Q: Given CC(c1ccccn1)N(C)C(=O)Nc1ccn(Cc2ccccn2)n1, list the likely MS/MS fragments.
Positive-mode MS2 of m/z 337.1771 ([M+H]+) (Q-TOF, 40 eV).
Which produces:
# DOMINANT (>30%)
92.0503, 106.0650, 137.1087, 201.0769
# MINOR (<5%)
131.0605
